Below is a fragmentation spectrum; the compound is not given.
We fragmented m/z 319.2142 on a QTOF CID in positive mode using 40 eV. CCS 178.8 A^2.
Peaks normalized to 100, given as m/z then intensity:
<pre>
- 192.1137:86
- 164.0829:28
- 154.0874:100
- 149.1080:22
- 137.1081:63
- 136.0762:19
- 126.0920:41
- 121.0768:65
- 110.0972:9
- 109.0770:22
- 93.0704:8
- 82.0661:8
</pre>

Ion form [M+H]+; neutral M computed as 319.2142 - 1.0073 = 318.2069.
Against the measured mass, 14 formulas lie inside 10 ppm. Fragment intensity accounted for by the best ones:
C10H26N10S +2.1 ppm, 67%
C17H26N4O2 +4.2 ppm, 100%
C10H23FN10O +9.1 ppm, 55%
The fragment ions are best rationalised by C17H26N4O2 (delta +4.2 ppm, RDBE 7).
Can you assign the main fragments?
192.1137 C10H14N3O+, loss of C7H13NO
164.0829 C8H10N3O+, loss of C9H17NO
154.0874 C8H12NO2+, loss of C9H15N3
149.1080 C9H13N2+, loss of C8H14N2O2
137.1081 C8H13N2+, loss of C9H14N2O2
136.0762 C8H10NO+, loss of C9H17N3O
126.0920 C7H12NO+, loss of C10H15N3O
121.0768 C7H9N2+, loss of C10H18N2O2
109.0770 C6H9N2+, loss of C11H18N2O2
Fragment-to-structure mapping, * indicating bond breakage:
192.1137 *C(=O)NCc1c(C2CCC2)cnn1C
154.0874 *C(=O)N1CCC2CCC(O)C21
149.1080 *Cc1c(C2CCC2)cnn1C
137.1081 *c1c(C2CCC2)cnn1C
The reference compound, Cn1ncc(C2CCC2)c1CNC(=O)N1CCC2CCC(O)C21, has the formula C17H26N4O2.
Why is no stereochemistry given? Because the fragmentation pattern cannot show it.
